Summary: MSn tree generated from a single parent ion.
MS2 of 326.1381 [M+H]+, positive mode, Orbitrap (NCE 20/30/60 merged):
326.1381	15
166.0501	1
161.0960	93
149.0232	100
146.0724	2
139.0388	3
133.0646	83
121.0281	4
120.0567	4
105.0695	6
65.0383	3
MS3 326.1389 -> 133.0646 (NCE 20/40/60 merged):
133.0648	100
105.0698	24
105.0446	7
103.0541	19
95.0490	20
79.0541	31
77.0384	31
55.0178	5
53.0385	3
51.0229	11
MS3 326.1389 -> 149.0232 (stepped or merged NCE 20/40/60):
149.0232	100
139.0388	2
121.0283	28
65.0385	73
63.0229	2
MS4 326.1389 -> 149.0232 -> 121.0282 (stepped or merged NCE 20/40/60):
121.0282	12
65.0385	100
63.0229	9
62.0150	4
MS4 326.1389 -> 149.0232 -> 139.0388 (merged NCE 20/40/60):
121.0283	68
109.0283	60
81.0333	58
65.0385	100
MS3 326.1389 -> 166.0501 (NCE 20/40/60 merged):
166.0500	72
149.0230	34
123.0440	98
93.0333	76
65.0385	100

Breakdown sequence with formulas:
C19H20NO4+ -(C10H11NO3)-> C9H9O+
C19H20NO4+ -(C11H15NO)-> C8H5O3+ -(CO)-> C7H5O2+
C19H20NO4+ -(C11H12O)-> C8H8NO3+
Proposed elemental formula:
C19H19NO4
Inferred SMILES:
CC(Cc1ccc2c(c1)CCO2)NC(=O)c1ccc2c(c1)OCO2
